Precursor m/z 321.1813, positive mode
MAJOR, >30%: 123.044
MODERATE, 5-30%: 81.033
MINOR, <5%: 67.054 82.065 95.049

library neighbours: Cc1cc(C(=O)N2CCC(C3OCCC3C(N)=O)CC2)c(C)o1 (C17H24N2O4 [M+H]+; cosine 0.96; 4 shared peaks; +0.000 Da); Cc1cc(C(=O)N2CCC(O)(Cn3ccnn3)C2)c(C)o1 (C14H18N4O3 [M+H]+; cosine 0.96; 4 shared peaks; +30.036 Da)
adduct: [M+H]+
neutral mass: 320.1736
formula: C17H24N2O4
rdbe: 7
name: 2-[(cyclopropylmethyl)[3-(2,5-dimethylfuran-3-amido)cyclobutyl]amino]acetic acid
smiles: Cc1cc(C(=O)NC2CC(N(CC(=O)O)CC3CC3)C2)c(C)o1
instrument: Bruker timsTOF Pro 2
collision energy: 60 eV
ccs: 185.5
